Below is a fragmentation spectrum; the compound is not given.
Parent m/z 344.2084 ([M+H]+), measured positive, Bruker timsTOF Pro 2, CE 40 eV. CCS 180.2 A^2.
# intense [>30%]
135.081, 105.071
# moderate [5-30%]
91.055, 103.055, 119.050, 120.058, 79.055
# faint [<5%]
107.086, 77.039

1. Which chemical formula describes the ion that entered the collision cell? C18H26N5O2+
2. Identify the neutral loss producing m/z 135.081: C9H15N5O
3. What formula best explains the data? C18H25N5O2
4. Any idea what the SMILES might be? COCc1ccc(Cn2nnnc2N2CCOC3(CCCC3)C2)cc1
